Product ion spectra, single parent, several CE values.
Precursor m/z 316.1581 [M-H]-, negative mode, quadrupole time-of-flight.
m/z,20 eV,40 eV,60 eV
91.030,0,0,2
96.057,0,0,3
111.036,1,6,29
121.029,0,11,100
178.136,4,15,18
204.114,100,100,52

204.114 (C11H14N3O-) dominates at low energy and 121.029 (C5H3N3O-) at high energy.
Main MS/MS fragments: 204.114 C11H14N3O-; 178.136 C10H16N3-; 121.029 C5H3N3O-; 111.036 C5H4FN2-. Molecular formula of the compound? C16H20FN5O. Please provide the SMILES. O=C(Nc1cncc(F)c1)Nc1cc(CC2CCCCC2)n[nH]1. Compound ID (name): 3-[3-(cyclohexylmethyl)-1H-pyrazol-5-yl]-1-(5-fluoropyridin-3-yl)urea.
